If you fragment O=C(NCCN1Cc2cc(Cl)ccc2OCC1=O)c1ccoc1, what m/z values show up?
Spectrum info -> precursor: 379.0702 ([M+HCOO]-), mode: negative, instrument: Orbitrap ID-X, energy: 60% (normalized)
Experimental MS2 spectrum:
tall, 30-100%: 44.998 | medium, 5-30%: 41.998,110.024,168.021,180.021 | short, 0-5%: 151.051,153.010,154.006
